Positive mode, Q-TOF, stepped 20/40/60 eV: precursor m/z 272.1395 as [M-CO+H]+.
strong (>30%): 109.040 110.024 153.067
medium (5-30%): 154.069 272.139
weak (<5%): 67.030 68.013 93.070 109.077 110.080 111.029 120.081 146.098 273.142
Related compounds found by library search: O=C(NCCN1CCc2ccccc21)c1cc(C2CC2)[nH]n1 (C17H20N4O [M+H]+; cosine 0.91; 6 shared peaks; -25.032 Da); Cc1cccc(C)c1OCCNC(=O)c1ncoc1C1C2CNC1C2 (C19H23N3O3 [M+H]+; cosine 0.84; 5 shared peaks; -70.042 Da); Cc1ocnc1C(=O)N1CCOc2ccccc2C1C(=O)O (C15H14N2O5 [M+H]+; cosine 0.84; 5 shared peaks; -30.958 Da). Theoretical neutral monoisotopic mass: 299.1270. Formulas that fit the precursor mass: C16H17N3O3 (+0.5 ppm), C13H21ClF3NO (+2.5 ppm), C10H18N7O2P (+3.9 ppm), C14H22NO4P (-5.0 ppm), C16H20ClF2N (+6.4 ppm); 31 CHNOPSFCl formulas within 10 ppm. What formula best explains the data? C16H17N3O3. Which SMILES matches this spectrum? Cc1ccccc1C1C(=O)NCCN1C(=O)c1ncoc1C.
